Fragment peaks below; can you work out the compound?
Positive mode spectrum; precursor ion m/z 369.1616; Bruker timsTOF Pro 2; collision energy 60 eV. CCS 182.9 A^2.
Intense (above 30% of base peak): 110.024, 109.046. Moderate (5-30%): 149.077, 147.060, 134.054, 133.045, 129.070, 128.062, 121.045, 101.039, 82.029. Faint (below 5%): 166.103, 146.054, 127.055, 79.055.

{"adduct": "[M+H]+", "neutral_mass": "368.1536", "precursor_ion": "C21H22FN2O3+", "fragments": "149.077 C10H10F+; 147.060 C10H8F+; 134.054 C9H7F+; 129.070 C10H9+; 121.045 C8H6F+; 109.046 C7H6F+; 101.039 C8H5+; 82.029 C4H4NO+", "diagnostic_ions": "109.046 = fluorobenzyl", "formula": "C21H21FN2O3", "rdbe": "12", "groups": "amide; imide; benzene ring; aryl fluoride", "smiles": "O=C(CN1C(=O)C2C3C=CC(C3)C2C1=O)NCC1(c2cccc(F)c2)CC1"}
